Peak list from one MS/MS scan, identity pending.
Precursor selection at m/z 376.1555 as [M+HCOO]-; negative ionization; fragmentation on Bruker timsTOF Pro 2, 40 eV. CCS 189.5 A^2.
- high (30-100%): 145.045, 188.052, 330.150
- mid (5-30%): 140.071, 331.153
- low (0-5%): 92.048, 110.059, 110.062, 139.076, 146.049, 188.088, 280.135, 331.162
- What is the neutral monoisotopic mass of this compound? 331.1584
- The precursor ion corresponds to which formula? C20H23FNO5-
- Major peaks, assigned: 330.150 C19H21FNO3-; 188.052 C11H7FNO-; 145.045 C10H6F-
- Formula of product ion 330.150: C19H21FNO3-
- Top-ranked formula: C19H22FNO3
- Ring/double-bond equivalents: 9
- Moieties: amide, alcohol, benzene ring, aryl fluoride
- Compound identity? 4-fluoro-N-[3-hydroxy-1-(oxan-4-yl)propyl]naphthalene-1-carboxamide
- Translate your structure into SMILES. O=C(NC(CCO)C1CCOCC1)c1ccc(F)c2ccccc12
